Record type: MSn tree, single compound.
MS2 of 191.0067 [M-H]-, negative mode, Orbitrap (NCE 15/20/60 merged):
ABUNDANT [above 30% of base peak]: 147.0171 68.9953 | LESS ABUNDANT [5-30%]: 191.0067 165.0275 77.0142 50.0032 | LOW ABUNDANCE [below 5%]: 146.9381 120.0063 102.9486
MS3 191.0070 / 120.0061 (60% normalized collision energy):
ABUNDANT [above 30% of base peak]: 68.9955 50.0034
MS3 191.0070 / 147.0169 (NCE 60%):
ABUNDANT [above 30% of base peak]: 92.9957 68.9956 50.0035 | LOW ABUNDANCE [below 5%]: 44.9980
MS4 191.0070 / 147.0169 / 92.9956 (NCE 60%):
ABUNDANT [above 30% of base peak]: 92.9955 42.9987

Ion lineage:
C6H2F3N2O2-, minus CO2 gives C5H2F3N2-, minus C2H2N2 gives C3F3-
- Formula: C6H3F3N2O2
- Give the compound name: 4-(trifluoromethyl)pyrimidine-2-carboxylic acid
- Inferred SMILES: O=C(O)c1nccc(C(F)(F)F)n1
